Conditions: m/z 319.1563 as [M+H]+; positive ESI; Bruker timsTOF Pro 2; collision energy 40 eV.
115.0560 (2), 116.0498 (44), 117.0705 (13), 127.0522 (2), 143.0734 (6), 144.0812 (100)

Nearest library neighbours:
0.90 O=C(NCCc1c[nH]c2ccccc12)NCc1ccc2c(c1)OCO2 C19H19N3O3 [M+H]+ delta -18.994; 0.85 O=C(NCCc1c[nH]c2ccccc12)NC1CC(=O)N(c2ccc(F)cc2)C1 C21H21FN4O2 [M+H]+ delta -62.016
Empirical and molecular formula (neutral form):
C19H18N4O
Major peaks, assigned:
144.0812 C10H10N+, 143.0734 C10H9N+, 116.0498 C8H6N+
What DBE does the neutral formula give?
13
Structure, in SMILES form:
C(Cc1cccc2[nH]ccc12)NC(=O)NCc1ccc(C#N)cc1
